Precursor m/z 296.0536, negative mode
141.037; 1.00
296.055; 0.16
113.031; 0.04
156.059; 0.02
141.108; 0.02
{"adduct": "[M-H]-", "neutral_mass": "297.0606", "formula": "C12H15N3O2S2", "smiles": "CCCc1nnc(SCc2ccsc2C(=O)OC)[nH]1", "name": "methyl 3-{[(5-propyl-4H-1,2,4-triazol-3-yl)sulfanyl]methyl}thiophene-2-carboxylate", "instrument": "Bruker timsTOF Pro 2", "collision_energy": "20 eV", "ccs": "171.2"}
